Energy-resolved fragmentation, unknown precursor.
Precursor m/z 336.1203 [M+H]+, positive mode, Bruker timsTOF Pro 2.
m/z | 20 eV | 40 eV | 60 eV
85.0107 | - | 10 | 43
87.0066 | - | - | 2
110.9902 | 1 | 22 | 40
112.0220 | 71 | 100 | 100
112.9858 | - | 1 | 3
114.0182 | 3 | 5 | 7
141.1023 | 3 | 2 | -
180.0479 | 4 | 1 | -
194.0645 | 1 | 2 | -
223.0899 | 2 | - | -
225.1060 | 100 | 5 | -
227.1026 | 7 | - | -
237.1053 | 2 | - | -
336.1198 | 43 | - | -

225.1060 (C11H17N2OS+) dominates at low energy and 112.0220 (C5H6NS+) at high energy.
Peak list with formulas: 225.1060 C11H17N2OS+; 112.0220 C5H6NS+; 110.9902 C5H3OS+; 85.0107 C4H5S+. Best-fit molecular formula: C16H21N3OS2. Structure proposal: Cc1ncsc1CN(C)CC1CCN(C(=O)c2cccs2)C1.
